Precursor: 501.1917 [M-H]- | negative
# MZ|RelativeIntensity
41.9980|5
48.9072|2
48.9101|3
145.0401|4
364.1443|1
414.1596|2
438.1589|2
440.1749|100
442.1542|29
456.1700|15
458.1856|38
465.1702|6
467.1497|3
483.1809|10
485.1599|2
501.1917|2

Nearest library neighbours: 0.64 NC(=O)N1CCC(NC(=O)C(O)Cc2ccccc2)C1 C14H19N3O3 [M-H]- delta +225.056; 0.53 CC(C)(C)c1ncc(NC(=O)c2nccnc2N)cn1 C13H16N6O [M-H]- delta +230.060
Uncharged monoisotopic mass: 502.2005
Proposed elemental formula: C31H26N4O3
Parent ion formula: C31H25N4O3-
Fragment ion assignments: 483.1809 C31H23N4O2-; 465.1702 C31H21N4O-; 458.1856 C30H24N3O2-; 456.1700 C30H22N3O2-; 442.1542 C29H20N3O2-; 440.1749 C30H22N3O-; 145.0401 C8H5N2O-; 41.9980 CNO-
Structural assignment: Cc1c(-c2ccc(C(N)=O)c3[nH]c4cc(C(C)(C)O)ccc4c23)cccc1-n1cnc2ccccc2c1=O
Which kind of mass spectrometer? Orbitrap ID-X
CE: 60% (normalized)
